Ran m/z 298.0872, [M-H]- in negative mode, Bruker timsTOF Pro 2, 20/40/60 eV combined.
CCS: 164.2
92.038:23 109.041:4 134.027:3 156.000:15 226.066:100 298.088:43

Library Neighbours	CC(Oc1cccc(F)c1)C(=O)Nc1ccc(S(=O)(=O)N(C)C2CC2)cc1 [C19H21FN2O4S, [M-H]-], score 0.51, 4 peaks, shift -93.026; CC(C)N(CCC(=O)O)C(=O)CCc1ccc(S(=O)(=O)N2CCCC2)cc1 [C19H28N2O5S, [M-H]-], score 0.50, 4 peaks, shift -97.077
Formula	C12H17N3O4S
Smiles	O=C(O)CCNc1cc(S(=O)(=O)N2CCCC2)ccn1
Name	3-{[4-(pyrrolidine-1-sulfonyl)pyridin-2-yl]amino}propanoic acid
